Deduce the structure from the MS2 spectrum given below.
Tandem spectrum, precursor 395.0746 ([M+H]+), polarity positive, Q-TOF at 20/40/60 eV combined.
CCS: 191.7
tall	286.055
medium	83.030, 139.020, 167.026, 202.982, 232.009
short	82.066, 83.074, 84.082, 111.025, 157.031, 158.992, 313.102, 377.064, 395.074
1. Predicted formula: C14H19FN2O6S2
2. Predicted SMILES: C1CC(S(=O)(=O)N(C)C)CN(S(=O)(=O)c2cc(F)cc(C(=O)O)c2)C1
